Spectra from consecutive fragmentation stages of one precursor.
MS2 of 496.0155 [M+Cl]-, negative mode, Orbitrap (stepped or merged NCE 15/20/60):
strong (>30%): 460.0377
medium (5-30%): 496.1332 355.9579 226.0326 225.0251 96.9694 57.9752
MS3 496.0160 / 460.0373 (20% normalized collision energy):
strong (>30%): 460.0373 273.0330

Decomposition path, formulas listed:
C18H15ClN5O6S2-, minus ClH gives C18H14N5O6S2-
Q: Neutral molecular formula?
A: C18H15N5O6S2
Q: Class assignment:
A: Benzenoids > Benzene and substituted derivatives > Benzenesulfonamides
Q: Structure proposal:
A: COc1nccnc1NS(=O)(=O)c1ccc(NC(=O)C=Cc2ccc([N+](=O)[O-])s2)cc1
Q: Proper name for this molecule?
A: Necrosulfonamide
